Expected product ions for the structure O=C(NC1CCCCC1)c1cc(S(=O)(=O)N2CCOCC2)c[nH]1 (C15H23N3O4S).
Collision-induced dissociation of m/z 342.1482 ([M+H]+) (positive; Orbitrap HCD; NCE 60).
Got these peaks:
53.0019,0.02 55.0540,0.35 56.0492,0.02 70.0648,0.04 82.0284,0.04 83.0852,0.13 86.0597,0.08 88.0754,0.26 93.0444,0.03 94.0284,0.02 125.0343,0.07 126.0183,0.15 129.9952,0.02 138.0296,0.10 173.0016,0.09 173.9856,1.00
